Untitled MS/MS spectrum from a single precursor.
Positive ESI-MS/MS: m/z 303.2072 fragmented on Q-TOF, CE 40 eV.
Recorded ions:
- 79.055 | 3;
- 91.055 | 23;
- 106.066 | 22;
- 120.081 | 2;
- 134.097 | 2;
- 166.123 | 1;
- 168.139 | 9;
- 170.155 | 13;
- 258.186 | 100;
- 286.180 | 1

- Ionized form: [M+H]+
- From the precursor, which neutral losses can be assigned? CH3NO (formamide (or NH3 + CO)) to 258.186
- Candidate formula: C18H26N2O2
- SMILES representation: NC(C(=O)N1CCC(C2CCOCC2)CC1)c1ccccc1
- Name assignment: 2-amino-1-[4-(oxan-4-yl)piperidin-1-yl]-2-phenylethan-1-one
